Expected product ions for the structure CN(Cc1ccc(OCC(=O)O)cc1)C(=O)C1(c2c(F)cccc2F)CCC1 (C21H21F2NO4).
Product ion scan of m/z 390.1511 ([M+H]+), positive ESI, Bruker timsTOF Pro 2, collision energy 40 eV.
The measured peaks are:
77.0390 (2), 107.0494 (79), 127.0357 (10), 165.0549 (100), 167.0670 (23)
CCS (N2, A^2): 264.6
